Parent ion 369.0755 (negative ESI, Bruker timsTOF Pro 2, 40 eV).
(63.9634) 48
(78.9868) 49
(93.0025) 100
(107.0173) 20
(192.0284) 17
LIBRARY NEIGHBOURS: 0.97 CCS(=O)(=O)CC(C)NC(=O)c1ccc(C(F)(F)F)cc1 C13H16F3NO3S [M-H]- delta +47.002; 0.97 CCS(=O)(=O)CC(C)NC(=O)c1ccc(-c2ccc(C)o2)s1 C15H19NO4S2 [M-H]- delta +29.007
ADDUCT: [M-H]-
NEUTRAL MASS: 370.0821
CANDIDATE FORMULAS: C16H19FN2O3S2 (+1.8 ppm), C12H18F3N4O2PS (-3.4 ppm), C24H12F2O2 (+6.1 ppm), C12H17ClF2N4O5 (-7.5 ppm), C11H23ClF3N2O2PS (-8.3 ppm); 161 CHNOPSFCl formulas within 10 ppm
FORMULA: C16H19FN2O3S2
PRECURSOR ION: C16H18FN2O3S2-
FRAGMENTS: 93.0025 C2H5O2S-; 78.9868 CH3O2S-; 63.9634 O2S-
SMILES: C(c1ccc(F)cc1)c1ncc(C(=O)NC(C)CS(=O)(=O)CC)s1
